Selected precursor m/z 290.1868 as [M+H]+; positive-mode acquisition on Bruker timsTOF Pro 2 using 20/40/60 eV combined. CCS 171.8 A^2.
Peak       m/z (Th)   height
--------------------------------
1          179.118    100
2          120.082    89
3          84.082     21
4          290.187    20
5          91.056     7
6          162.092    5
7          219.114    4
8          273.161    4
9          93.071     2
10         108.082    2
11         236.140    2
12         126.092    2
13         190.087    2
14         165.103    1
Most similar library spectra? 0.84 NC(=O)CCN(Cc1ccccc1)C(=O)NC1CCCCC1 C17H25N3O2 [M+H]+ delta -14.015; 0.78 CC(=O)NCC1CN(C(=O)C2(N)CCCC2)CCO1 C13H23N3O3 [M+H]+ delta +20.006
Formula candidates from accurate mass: C9H23N9S (-0.7 ppm), C16H23N3O2 (+1.7 ppm), C13H24FN3O3 (-2.2 ppm), C11H24ClN7 (+4.7 ppm), C9H20FN9O (+7.1 ppm); 9 CHNOPSFCl formulas within 10 ppm
What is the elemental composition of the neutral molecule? C16H23N3O2
Fragment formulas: 273.161 C16H21N2O2+; 219.114 C12H15N2O2+; 179.118 C10H15N2O+; 162.092 C10H12NO+; 120.082 C8H10N+; 91.056 C7H7+; 84.082 C5H10N+
Structure, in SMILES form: Cc1cccc(N(CCC(N)=O)C(=O)CNCC2CC2)c1
